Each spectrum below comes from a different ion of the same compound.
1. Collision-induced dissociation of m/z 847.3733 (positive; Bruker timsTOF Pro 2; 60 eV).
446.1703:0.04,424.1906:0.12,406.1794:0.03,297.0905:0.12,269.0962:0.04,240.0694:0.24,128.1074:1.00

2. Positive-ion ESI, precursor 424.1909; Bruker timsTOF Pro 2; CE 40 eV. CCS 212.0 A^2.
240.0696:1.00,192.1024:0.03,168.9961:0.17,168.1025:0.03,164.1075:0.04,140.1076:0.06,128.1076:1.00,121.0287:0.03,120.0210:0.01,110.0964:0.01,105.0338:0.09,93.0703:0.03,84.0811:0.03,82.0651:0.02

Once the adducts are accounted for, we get 423.1830 from 847.3733 as [2M+H]+; 423.1836 from 424.1909 as [M+H]+.
1. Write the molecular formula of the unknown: C20H29N3O5S
2. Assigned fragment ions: from the [2M+H]+ precursor, 406.1794 C20H28N3O4S+; 297.0905 C13H17N2O4S+; 240.0694 C11H14NO3S+; 128.1074 C7H14NO+
3. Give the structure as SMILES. CCN(CC)S(=O)(=O)c1cccc(C(=O)NCC(=O)N2C3CCC2CC(O)C3)c1
